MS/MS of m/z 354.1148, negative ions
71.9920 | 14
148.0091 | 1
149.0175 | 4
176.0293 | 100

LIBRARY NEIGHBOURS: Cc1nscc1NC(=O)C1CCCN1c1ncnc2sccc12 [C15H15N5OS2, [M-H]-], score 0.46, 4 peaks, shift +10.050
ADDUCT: [M-H]-
CANDIDATE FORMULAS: C12H19F6NO4 (+0.7 ppm), C16H17N7OS (+1.5 ppm), C14H24Cl2FN3O2 (-2.5 ppm), C15H19ClFN5O2 (+2.7 ppm), C9H19F5N5O2P (+6.8 ppm); 78 CHNOPSFCl formulas within 10 ppm
FORMULA: C16H17N7OS
SMILES: Cn1c(CNC(=O)Nc2nc(-c3cccnc3)cs2)nnc1C1CC1
NAME: 3-[(5-cyclopropyl-4-methyl-4H-1,2,4-triazol-3-yl)methyl]-1-[4-(pyridin-3-yl)-1,3-thiazol-2-yl]urea
INSTRUMENT: Bruker timsTOF Pro 2
COLLISION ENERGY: 40 eV
CCS: 191.8
